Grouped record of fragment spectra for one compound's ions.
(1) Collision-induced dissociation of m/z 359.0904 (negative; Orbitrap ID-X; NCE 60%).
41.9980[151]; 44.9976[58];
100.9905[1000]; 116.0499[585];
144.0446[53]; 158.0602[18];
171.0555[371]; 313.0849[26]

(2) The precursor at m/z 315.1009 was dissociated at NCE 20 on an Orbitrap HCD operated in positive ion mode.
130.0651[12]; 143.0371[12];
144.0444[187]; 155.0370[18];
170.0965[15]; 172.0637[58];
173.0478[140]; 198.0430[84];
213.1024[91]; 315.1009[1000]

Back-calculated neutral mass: 314.0922 from 359.0904 as [M+HCOO]-; 314.0936 from 315.1009 as [M+H]+.
{"formula": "C16H15ClN4O", "fragments": "from the [M+H]+ precursor, 213.1024 C13H13N2O+; 198.0430 C8H9ClN3O+; 172.0637 C7H11ClN3+; 144.0444 C9H6NO+", "smiles": "O=C(c1cc2ccccc2[nH]1)N1CC(Cn2cc(Cl)cn2)C1", "name": "2-{3-[(4-chloro-1H-pyrazol-1-yl)methyl]azetidine-1-carbonyl}-1H-indole"}
